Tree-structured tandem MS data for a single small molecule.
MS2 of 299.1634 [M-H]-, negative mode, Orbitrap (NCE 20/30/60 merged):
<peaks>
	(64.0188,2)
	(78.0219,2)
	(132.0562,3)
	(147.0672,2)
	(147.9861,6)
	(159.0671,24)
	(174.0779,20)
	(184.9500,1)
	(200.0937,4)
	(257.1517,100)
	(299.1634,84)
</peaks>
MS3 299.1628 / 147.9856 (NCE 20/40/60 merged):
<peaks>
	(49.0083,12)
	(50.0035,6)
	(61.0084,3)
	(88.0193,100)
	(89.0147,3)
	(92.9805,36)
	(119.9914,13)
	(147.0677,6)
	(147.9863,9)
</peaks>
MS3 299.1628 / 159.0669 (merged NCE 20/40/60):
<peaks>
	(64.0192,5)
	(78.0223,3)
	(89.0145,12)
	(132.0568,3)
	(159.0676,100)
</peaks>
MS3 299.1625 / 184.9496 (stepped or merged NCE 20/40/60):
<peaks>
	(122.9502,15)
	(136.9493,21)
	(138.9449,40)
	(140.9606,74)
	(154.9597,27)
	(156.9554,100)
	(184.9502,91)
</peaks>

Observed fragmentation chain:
C15H19N6O-, minus C7H12N2O gives C8H7N4-
Formula: C15H20N6O
Smiles: CC(=O)N1CCC(Nc2ccc3nnc(C4CC4)n3n2)CC1
